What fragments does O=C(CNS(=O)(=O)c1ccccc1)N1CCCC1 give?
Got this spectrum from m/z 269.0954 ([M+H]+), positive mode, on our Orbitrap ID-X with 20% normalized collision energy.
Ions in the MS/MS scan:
m/z (Th)	Rel. Int. %
269.0955	100.0
98.0598	78.9
251.0848	46.6
72.0806	37.6
223.0900	17.0
170.0269	10.2
141.0004	7.6
154.0319	6.1
